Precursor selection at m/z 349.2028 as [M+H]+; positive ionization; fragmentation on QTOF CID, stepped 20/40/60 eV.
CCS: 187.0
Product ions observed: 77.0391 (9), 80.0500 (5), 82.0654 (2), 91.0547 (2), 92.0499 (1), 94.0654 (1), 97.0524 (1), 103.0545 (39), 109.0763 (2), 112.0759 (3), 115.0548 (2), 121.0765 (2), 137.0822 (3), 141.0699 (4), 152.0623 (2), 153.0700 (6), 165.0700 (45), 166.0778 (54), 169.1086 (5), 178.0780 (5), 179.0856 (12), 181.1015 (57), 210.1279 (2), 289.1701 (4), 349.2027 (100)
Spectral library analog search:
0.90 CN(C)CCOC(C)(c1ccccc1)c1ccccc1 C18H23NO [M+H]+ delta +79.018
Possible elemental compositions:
C21H24N4O (+1.5 ppm), C14H21FN10 (+5.9 ppm), C17H30ClFN2O2 (-7.1 ppm), C15H29ClN4O3 (+7.8 ppm); 35 CHNOPSFCl formulas within 10 ppm
Determine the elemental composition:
C21H24N4O
What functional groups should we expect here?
methoxy, tertiary amine, benzene ring, pyrrolidine
Inferred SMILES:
COC1CN(CC(c2ccccc2)c2ccccc2)CC1c1c[nH]nn1
